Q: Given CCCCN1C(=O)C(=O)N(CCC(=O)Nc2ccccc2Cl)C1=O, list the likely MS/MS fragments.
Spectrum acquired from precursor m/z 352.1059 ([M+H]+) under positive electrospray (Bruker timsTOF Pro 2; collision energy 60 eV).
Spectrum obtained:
65.0384: 6; 74.0146: 3 = C6H2+; 75.0227: 3 = C6H3+; 90.0339: 3 = C6H4N+; 92.0497: 66 = C6H6N+; 93.0578: 31 = C6H7N+; 99.0007: 3; 110.9999: 29 = C6H4Cl+; 118.0654: 6 = C8H8N+; 119.0739: 2 = C8H9N+; 126.0113: 26 = C6H5ClN+; 128.0262: 100 = C6H7ClN+; 140.0089: 3; 154.0053: 5 = C7H5ClNO+; 164.0265: 22 = C9H7ClN+; 166.0347: 3
